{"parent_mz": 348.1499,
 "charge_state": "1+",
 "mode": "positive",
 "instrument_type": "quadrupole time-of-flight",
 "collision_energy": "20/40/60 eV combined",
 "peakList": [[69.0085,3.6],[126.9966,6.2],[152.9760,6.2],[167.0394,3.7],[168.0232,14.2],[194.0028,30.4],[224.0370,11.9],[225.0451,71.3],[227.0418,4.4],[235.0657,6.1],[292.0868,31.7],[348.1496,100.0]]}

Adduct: [M+H]+
Neutral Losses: C4H8 (butene) to 292.0868
Formula: C16H21N5O2S
Groups: nitrile, thioether, pyrimidine
Smiles: n1c(C)nc2c(c1SCCCC#N)c(=O)n(C)c(=O)n2CC(C)C
